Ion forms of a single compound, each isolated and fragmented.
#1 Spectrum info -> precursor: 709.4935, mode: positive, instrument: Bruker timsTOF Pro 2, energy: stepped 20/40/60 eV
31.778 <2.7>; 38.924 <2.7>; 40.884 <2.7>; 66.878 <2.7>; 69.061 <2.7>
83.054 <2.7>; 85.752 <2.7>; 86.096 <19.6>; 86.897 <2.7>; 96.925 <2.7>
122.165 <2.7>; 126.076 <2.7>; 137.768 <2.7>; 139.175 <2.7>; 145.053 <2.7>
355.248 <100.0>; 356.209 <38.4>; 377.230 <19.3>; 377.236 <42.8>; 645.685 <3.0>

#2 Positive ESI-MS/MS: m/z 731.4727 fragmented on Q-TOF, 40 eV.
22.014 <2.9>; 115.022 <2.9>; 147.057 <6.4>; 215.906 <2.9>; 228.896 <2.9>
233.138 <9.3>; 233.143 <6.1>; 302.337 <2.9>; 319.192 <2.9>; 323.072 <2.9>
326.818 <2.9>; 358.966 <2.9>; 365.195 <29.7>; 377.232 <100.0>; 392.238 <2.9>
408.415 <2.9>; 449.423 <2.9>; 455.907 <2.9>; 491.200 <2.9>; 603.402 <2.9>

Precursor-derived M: 354.2431 from 709.4935 as [2M+H]+; 354.2417 from 731.4727 as [2M+Na]+.
State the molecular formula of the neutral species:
C21H30N4O
What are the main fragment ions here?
from the [2M+H]+ precursor, 355.248 C21H31N4O+; 86.096 C5H12N+
In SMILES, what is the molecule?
Cc1ccc(N2CCCC(NC(=O)C3C4CC5CC(C4)CC3C5)C2)nn1
